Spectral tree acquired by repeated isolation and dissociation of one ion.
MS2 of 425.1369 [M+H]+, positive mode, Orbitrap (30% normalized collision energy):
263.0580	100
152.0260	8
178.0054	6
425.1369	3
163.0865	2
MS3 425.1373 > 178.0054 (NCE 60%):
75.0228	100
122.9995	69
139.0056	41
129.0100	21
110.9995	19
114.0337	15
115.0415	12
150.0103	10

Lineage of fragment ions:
C22H22ClN4O3+ -(C13H17N3O2)-> C9H5ClNO+
- Chemical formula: C22H21ClN4O3
- Inferred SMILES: Cc1nn(CCNC(=O)c2c(-c3ccccc3Cl)noc2C)c(C)c1-c1ccco1
